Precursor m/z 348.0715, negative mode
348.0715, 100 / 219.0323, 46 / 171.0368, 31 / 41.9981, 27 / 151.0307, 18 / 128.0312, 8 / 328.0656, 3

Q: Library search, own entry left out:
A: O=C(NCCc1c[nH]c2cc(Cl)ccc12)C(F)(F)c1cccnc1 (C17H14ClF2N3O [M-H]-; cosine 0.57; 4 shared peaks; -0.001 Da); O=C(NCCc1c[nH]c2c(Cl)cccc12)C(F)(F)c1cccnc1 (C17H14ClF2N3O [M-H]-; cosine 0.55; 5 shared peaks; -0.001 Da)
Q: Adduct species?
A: [M-H]-
Q: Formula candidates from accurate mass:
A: C17H16FNO4S (+1.1 ppm), C10H24NO6PS2 (+1.5 ppm), C17H14ClF2N3O (-1.6 ppm), C14H14F3NO6 (+4.2 ppm), C13H15F3N3O3P (-4.4 ppm); 49 CHNOPSFCl formulas within 5 ppm
Q: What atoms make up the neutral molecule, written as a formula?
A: C17H14ClF2N3O
Q: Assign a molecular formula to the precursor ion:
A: C17H13ClF2N3O-
Q: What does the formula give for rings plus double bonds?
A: 11
Q: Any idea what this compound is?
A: N-[2-(5-chloro-1H-indol-3-yl)ethyl]-2,2-difluoro-2-(pyridin-3-yl)acetamide
Q: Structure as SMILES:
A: FC(F)(C(=O)NCCc1c[nH]c2ccc(Cl)cc12)c1cccnc1
Q: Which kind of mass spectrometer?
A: Orbitrap ID-X
Q: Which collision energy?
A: NCE 20%
